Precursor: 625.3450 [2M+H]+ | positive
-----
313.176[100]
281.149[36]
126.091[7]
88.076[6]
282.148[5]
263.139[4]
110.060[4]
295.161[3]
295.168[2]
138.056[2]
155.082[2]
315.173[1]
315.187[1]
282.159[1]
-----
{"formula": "C15H24N2O5", "fragments": "313.176 C15H25N2O5+, 281.149 C14H21N2O4+, 126.091 C7H12NO+", "smiles": "COCCN1CC(C(=O)NC2CCC(C(=O)O)CC2)CC1=O", "instrument": "Bruker timsTOF Pro 2", "collision_energy": "20/40/60 eV combined", "ccs": "243.2"}
